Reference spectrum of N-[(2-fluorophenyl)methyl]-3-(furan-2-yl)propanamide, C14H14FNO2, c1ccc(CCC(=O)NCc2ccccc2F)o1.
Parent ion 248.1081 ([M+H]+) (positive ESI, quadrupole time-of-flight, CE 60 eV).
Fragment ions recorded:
81.034 3
83.030 55
89.040 6
109.045 100
Ion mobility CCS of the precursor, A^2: 155.4
